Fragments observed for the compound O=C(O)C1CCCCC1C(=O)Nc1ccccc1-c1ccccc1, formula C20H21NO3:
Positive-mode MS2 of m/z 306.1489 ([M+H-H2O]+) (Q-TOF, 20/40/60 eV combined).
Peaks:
30-100%: 151.0549 [C12H7+]; 178.0657 [C13H8N+]; 196.0761 [C13H10NO+]; 306.1489 [C20H20NO2+] | 5-30%: 79.0548 [C6H7+]; 81.0704 [C6H9+]; 153.0705 [C12H9+]; 168.0820 [C12H10N+]; 170.0966 [C12H12N+]; 177.0579 [C13H7N+]; 180.0797 [C13H10N+]; 260.1427 [C19H18N+]; 278.1543 [C19H20NO+]; 288.1383 [C20H18NO+] | 0-5%: 206.0966 [C15H12N+]; 217.0923
